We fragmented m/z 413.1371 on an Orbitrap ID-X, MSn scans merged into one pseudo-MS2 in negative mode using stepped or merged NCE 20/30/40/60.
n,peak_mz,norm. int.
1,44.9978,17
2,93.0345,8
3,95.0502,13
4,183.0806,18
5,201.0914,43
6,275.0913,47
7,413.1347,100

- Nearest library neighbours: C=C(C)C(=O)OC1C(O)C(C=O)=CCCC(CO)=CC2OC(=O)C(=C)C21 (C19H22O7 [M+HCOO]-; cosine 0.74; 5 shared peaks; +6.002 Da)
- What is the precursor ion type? [M+Cl]-
- Possible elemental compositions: C20H26O7 (-0.4 ppm), C14H27FN6OS2 (+1.4 ppm), C11H28F2N6O2S2 (-1.6 ppm), C13H23FN6O6 (+3.7 ppm); 45 CHNOPSFCl formulas within 5 ppm
- Anyone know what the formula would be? C20H26O7
- Fragmentation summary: 201.0914 C13H13O2-; 44.9978 CHO2-
- Class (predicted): Terpene lactones
- Top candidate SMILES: C=C1C(=O)OC2C=C(CO)CCC=C(C=O)C(O)C(OC(=O)C(C)CC)C12
